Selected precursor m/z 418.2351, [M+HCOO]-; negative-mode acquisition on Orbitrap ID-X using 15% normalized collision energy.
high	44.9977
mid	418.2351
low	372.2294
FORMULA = C21H31N3O3
SMILES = O=C(NCC1(N2CCOCC2)CCCCC1)NC1COc2ccccc2C1
